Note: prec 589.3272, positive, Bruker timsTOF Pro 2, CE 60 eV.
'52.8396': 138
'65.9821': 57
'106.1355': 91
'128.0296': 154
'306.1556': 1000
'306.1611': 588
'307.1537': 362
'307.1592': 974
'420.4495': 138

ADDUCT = [2M+Na]+
FORMULA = C17H21N3O
PRECURSOR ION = C34H42N6NaO2+
FRAGMENTS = 306.1556 C17H21N3NaO+
